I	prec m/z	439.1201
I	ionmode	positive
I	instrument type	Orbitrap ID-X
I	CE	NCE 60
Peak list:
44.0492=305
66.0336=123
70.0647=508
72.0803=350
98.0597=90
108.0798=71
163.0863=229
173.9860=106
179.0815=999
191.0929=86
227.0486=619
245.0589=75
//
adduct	[M+H]+
formula	C19H23ClN4O4S
diagnostic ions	70.0647 = pyrrolinium (proline/pyrrolidine immonium)
name	N-(5-CHLORO-2-METHYLPHENYL)-2-[N-METHYL5-(PYRROLIDINE-1-CARBONYL)-1H-PYRROLE-3-SULFONAMIDO]ACETAMIDE
smiles	Cc1ccc(Cl)cc1NC(=O)CN(C)S(=O)(=O)c1c[nH]c(C(=O)N2CCCC2)c1
